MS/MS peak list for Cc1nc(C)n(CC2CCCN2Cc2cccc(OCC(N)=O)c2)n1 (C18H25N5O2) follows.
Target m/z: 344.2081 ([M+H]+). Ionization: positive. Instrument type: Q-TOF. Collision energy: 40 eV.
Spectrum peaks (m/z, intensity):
above 30% of base peak: 164.071 [C9H10NO2+]. 5-30%: 107.050 [C7H7O+], 247.144 [C14H19N2O2+]. below 5%: 70.066 [C4H8N+].
Collision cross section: 178.2
